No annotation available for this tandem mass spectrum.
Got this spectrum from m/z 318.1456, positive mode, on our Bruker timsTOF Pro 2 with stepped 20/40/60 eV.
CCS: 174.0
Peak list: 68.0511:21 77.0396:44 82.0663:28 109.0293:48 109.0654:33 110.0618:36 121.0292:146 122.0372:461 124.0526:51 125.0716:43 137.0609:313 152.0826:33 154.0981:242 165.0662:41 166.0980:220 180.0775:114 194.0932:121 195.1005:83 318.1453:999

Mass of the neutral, [M+H]+ basis: 318.1456 - 1.0073 = 317.1383 Da
Accurate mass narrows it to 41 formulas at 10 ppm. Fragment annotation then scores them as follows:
C9H19N9O2S +0.3 ppm, 100%
C13H20FN3O5 -1.2 ppm, 100%
C16H19N3O4 +2.4 ppm, 100%
C11H20ClN7O2 +5.1 ppm, 100%
C10H20N7O3P +5.7 ppm, 100%
Coverage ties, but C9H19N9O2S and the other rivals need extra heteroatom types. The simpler C16H19N3O4 is right (+2.4 ppm; RDBE 9).
Assign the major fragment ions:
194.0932 C9H12N3O2+, loss of C7H8O2
180.0775 C8H10N3O2+, loss of C8H10O2
166.0980 C8H12N3O+, loss of C8H8O3
154.0981 C7H12N3O+, loss of C9H8O3
137.0609 C8H9O2+, loss of C8H11N3O2
122.0372 C5H4N3O+, loss of C11H16O3
121.0292 C7H5O2+, loss of C9H15N3O2
Fragments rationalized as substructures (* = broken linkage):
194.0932 *CC(=O)N1CCC(c2nc(C)no2)C1
180.0775 *C(=O)N1CCC(c2nc(C)no2)C1
154.0981 *N1CCC(c2nc(C)no2)C1
137.0609 *COc1ccccc1OC
Formula C16H19N3O4 - structure COc1ccccc1OCC(=O)N1CCC(c2nc(C)no2)C1.
